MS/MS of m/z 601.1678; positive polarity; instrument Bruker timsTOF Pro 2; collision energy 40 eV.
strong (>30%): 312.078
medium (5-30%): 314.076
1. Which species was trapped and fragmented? [2M+Na]+
2. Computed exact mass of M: 289.0885
3. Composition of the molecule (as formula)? C14H15N3O2S
4. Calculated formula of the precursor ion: C28H30N6NaO4S2+
